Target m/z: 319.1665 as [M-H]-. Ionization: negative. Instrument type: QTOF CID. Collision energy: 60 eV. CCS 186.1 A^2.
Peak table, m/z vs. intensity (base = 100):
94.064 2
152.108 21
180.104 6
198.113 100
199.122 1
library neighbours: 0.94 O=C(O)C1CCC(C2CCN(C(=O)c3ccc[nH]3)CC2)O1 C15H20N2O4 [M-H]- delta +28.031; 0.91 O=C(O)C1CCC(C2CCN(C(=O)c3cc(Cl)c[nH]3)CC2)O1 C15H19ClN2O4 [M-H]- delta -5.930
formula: C17H24N2O4
fragments: 198.113 C10H16NO3-; 180.104 C10H14NO2-; 152.108 C9H14NO-
groups: carboxylic acid; amide; piperidine
smiles: Cc1cc(C)c(C(=O)N2CCC(C3CCC(C(=O)O)O3)CC2)[nH]1
